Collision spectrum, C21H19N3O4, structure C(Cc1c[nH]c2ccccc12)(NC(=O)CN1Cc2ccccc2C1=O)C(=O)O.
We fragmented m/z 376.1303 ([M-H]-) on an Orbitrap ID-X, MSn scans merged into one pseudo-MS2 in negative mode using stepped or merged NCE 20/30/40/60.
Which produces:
strong (>30%): 376.1279 [C21H18N3O4-] 247.0709 [C12H11N2O4-] 203.0814 [C11H11N2O2-] 189.0656 [C10H9N2O2-] 146.0605 [C9H8NO-] 132.0448 [C8H6NO-] 116.0500 [C8H6N-] 74.0243 [C2H4NO2-] 41.9982 [CNO-]
medium (5-30%): 332.1383 [C20H18N3O2-] 159.0920 [C10H11N2-] 144.0448 [C9H6NO-] 142.0655 [C10H8N-] 131.0371 [C8H5NO-] 112.0273 [C4H4N2O2-] 91.0549 [C7H7-] 72.0086 [C2H2NO2-]
weak (<5%): 186.0550 [C11H8NO2-] 172.0395 [C10H6NO2-] 171.0554 [C10H7N2O-]
